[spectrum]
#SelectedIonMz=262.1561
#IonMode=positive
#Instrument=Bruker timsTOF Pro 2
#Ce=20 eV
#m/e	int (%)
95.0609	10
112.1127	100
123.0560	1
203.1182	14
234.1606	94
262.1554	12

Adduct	[M+H-CH3OH]+
Formula	C15H23N3O3
Smiles	COC(=O)C1(N(C)C(=O)Cc2cc(C)[nH]n2)CCCCC1
